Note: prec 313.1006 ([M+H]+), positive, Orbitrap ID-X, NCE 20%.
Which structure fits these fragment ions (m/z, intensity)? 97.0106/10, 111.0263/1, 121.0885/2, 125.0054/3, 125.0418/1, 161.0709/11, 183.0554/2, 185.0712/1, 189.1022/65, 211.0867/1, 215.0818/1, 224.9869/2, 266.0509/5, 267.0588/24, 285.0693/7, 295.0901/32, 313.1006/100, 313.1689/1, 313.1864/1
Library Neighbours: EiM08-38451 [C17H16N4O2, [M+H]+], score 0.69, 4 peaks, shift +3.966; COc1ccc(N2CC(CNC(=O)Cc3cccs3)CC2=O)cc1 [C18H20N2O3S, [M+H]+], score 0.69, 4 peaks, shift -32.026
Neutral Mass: 312.0932
Formula: C17H16N2O2S
Fragments: 295.0901 C17H15N2OS+, 267.0588 C15H11N2OS+, 189.1022 C11H13N2O+, 161.0709 C9H9N2O+, 97.0106 C5H5S+
Neutral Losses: H2O (water) to 295.0901; C2H6O (ethanol) to 267.0588
Groups: amide; benzene ring; pyridine; thiophene
Smiles: CCOc1ccc2cccc(NC(=O)Cc3cccs3)c2n1
Name: N-(2-ethoxyquinolin-8-yl)-2-(thiophen-2-yl)acetamide
